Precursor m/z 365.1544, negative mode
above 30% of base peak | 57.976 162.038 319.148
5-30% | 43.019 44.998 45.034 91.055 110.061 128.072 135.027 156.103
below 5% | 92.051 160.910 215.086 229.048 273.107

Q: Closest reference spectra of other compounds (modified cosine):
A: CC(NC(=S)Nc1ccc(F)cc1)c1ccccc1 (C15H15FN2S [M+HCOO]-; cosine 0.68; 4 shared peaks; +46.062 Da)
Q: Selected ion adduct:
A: [M+HCOO]-
Q: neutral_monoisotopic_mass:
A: 320.1558
Q: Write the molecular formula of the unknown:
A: C17H24N2O2S
Q: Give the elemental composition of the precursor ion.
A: C18H25N2O4S-
Q: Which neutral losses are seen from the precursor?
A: CH2O2 (formic acid from the adduct) to 319.148
Q: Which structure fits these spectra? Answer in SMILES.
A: CCOC(=O)C1CCN(C(=S)NCCc2ccccc2)CC1
Q: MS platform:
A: Orbitrap ID-X, MSn scans merged into one pseudo-MS2
Q: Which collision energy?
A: stepped or merged NCE 15/20/40/60
